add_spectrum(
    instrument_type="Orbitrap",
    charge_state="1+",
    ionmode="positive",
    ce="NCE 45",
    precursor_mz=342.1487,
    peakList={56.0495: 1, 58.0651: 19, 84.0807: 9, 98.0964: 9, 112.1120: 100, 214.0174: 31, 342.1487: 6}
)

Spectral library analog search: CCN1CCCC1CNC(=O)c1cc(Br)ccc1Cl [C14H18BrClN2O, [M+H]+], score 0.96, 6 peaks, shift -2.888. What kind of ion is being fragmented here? [M+H]+. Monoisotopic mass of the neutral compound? 341.1409. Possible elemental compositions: C15H29ClFNS2 (+0.1 ppm), C15H23N3O4S (+1.5 ppm), C8H20F5N7S (-2.0 ppm), C10H21ClF5N5 (+2.5 ppm); 29 CHNOPSFCl formulas within 5 ppm. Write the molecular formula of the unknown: C15H23N3O4S. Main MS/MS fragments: 214.0174 C8H8NO4S+, 112.1120 C7H14N+, 98.0964 C6H12N+, 84.0807 C5H10N+, 58.0651 C3H8N+. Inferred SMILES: C(C)N1CCCC1CNC(=O)c1cc(S(N)(=O)=O)ccc1OC. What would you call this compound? Levosulpiride.
